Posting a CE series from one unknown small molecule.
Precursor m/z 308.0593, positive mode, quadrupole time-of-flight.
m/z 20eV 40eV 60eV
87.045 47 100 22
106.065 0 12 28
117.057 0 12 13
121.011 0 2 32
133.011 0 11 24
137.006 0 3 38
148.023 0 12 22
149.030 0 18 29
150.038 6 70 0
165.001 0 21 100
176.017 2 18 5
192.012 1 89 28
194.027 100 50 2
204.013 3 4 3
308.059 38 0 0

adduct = [M+H]+
formula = C14H13NO5S
smiles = O=C(O)c1cc2cc(NC(=O)C3COCCO3)ccc2s1
